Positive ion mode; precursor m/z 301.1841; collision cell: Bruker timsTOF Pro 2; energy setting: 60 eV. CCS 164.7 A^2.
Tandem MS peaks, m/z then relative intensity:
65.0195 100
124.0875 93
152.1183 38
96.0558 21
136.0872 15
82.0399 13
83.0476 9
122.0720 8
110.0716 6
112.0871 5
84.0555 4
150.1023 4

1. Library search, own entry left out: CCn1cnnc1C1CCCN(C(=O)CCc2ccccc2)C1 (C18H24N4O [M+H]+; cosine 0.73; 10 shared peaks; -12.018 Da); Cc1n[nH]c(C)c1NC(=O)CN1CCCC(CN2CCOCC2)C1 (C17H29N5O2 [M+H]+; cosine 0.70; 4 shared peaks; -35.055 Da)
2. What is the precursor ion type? [M+H]+
3. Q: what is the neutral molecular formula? C14H22F2N4O
4. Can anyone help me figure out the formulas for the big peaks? 152.1183 C8H14N3+; 136.0872 C7H10N3+; 96.0558 C4H6N3+; 83.0476 C5H7O+; 82.0399 C3H4N3+
5. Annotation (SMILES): CCn1cnnc1C1CCCN(C(=O)C(C)(C)C(F)F)C1
